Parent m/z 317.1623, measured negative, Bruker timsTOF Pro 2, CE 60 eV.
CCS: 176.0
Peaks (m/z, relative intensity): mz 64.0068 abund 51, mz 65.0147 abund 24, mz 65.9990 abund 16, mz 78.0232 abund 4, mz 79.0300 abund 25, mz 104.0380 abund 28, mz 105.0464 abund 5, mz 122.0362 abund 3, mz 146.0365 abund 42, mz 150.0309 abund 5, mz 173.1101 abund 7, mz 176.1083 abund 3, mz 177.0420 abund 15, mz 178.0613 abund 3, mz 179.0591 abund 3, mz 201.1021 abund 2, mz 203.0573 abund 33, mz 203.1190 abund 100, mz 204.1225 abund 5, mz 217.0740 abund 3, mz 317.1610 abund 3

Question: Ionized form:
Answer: [M-H]-
Question: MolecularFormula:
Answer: C16H22N4O3
Question: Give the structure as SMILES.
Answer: C12(CCCC1Nc1c(C#N)c(=O)n(C)c(=O)n1C)CCOCC2
